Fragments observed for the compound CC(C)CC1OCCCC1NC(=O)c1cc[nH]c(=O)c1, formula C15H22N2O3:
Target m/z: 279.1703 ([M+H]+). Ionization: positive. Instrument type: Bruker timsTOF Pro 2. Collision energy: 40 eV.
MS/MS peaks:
ProductMz, Relative
139.0505, 1.00
122.0239, 0.22
121.0402, 0.51
111.0554, 0.11
95.0860, 0.07
94.0292, 0.15
93.0452, 0.06
81.0699, 0.44
79.0541, 0.10
78.0335, 0.07
67.0544, 0.08
Collision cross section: 178.5
